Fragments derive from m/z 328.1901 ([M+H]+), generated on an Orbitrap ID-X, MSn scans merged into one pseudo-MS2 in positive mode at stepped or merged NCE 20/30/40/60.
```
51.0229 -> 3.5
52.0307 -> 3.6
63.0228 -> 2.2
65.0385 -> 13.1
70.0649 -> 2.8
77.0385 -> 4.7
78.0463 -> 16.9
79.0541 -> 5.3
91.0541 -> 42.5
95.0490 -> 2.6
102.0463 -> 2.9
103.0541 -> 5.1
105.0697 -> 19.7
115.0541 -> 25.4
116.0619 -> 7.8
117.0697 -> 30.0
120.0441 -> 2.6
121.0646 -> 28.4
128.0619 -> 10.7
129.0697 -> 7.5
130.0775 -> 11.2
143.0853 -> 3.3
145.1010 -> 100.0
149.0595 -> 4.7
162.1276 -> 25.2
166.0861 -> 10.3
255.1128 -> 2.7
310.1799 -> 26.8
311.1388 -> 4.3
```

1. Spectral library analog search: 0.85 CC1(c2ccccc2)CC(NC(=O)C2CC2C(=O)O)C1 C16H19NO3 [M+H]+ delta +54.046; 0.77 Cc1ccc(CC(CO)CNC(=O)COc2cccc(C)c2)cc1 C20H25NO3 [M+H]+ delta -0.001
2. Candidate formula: C20H25NO3
3. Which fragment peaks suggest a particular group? 91.0541 = benzyl/tropylium
4. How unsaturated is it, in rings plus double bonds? 9
5. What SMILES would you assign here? c1cc(CC(=O)NCC(C)(O)CCc2ccccc2)cc(OC)c1
